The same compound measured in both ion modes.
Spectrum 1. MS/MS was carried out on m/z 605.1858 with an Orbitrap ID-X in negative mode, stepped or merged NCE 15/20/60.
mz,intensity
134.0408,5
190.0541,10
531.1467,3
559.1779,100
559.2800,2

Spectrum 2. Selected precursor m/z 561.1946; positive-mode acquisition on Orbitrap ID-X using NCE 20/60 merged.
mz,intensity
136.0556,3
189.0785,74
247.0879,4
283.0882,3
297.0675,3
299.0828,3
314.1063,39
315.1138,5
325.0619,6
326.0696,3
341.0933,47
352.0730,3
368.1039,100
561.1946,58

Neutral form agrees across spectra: 560.1876 from 605.1858 as [M+HCOO]-; 560.1873 from 561.1946 as [M+H]+.
- What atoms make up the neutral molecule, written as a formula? C30H26F2N4O5
- Annotate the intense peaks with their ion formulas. from the [M+H]+ precursor, 341.0933 C18H14FN2O4+; 325.0619 C17H10FN2O4+; 315.1138 C17H16FN2O3+; 314.1063 C17H15FN2O3+; 247.0879 C13H12FN2O2+
- Deduced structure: c1(OCC)cn(-c2ccc(F)cc2C)nc1C(=O)Nc1ccc(Oc2ccnc3cc(OC)c(OC)cc23)c(F)c1
